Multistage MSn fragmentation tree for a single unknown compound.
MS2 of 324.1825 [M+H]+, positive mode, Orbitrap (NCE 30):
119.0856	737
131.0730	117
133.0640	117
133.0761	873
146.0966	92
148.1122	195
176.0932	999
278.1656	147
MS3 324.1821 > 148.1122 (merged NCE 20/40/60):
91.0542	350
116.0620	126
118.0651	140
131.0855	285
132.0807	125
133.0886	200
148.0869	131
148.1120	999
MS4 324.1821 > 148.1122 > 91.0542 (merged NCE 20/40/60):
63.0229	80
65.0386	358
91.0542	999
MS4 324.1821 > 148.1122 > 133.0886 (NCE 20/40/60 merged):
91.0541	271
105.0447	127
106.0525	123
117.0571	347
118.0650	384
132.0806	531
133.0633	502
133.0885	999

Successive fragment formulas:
C18H22N5O+ -(C8H8N4O)-> C10H14N+ -(C3H7N)-> C7H7+
C18H22N5O+ -(C8H8N4O)-> C10H14N+ -(CH3)-> C9H11N+
{"formula": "C18H21N5O", "smiles": "Cc1ccc(-n2nnnc2NCC(O)c2cc(C)cc(C)c2)cc1"}
